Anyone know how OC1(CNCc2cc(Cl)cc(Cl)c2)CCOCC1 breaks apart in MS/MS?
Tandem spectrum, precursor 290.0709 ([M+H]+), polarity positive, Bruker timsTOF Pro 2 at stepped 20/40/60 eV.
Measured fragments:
dominant, above 30% of base peak: 158.977 272.061
intermediate, 5-30%: 89.039 97.065 123.000 124.007 290.071
minor, below 5%: 67.055 79.055 99.000 132.961
CCS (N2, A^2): 171.2
